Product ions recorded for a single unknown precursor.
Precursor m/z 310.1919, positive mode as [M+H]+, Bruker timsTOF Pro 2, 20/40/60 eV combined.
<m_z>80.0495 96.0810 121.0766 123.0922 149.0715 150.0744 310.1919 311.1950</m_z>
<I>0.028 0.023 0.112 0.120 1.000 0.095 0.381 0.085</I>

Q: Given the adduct [M+H]+, what is the neutral mass? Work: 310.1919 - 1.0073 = 309.1846 Da.
Formula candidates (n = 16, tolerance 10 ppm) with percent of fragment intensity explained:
C19H23N3O +1.7 ppm, 88%
C16H24FN3O2 -2.0 ppm, 88%
C14H23F4N3 +5.9 ppm, 12%
C12H20FN9 +6.6 ppm, 19%
C16H27N3OS -9.2 ppm, 88%
Tie-break: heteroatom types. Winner C19H23N3O (+1.7 ppm, RDBE 10); runner-up C16H24FN3O2 needs more element kinds.
Here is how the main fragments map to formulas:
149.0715 C8H9N2O+, loss of C11H15N
123.0922 C7H11N2+, loss of C12H13NO
121.0766 C7H9N2+, loss of C12H15NO
Fragment-to-structure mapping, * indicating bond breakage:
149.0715 *C(=O)Nc1ccc(C)nc1C
123.0922 *Nc1ccc(C)nc1C
121.0766 *Nc1ccc(C)nc1C
The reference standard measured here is 1-(2,6-dimethylpyridin-3-yl)-3-[(2-methyl-2,3-dihydro-1H-inden-2-yl)methyl]urea, C19H23N3O, Cc1ccc(NC(=O)NCC2(C)Cc3ccccc3C2)c(C)n1.
